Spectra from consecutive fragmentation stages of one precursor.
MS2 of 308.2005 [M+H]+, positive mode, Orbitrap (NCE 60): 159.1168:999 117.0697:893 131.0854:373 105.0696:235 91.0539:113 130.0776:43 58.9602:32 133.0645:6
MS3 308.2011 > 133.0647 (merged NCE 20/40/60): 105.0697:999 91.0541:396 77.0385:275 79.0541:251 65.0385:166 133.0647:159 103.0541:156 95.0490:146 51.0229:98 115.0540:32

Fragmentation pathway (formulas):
C21H26NO+ -(C12H17N)-> C9H9O+
Q: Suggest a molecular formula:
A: C21H25NO
Q: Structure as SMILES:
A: CC(NC(=O)CCc1ccccc1)c1ccc2c(c1)CCCC2
